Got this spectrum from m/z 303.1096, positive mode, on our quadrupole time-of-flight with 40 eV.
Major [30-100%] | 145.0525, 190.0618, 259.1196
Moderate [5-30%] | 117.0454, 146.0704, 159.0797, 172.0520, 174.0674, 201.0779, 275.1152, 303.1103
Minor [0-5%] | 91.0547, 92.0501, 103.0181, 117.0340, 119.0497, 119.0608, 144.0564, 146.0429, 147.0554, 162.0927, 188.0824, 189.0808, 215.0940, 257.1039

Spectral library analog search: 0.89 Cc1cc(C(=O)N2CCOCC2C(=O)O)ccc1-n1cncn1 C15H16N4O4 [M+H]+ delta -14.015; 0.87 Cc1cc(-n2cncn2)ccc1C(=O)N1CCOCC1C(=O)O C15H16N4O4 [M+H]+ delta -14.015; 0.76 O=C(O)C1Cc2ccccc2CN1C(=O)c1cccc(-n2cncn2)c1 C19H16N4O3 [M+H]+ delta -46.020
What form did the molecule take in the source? [M+H]+
Formula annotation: C14H14N4O4
Deduced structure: O=C(O)C1COCCN1C(=O)c1ccc(-n2cncn2)cc1
